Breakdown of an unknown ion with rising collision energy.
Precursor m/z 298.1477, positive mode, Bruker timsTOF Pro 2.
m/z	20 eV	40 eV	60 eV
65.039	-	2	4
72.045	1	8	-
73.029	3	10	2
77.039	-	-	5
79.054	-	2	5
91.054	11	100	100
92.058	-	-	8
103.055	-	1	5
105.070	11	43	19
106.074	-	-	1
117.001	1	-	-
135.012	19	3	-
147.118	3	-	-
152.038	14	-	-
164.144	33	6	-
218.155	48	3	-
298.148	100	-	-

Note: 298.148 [C15H24NO3S+] is the top peak at low CE, replaced by 91.054 [C7H7+] once the energy is high.
Question: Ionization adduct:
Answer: [M+H]+
Question: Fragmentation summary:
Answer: 218.155 C14H20NO+; 164.144 C11H18N+; 152.038 C4H10NO3S+; 135.012 C4H7O3S+; 91.054 C7H7+
Question: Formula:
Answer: C15H23NO3S
Question: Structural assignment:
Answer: CC(C)(CNC(=O)CCS(C)(=O)=O)Cc1ccccc1
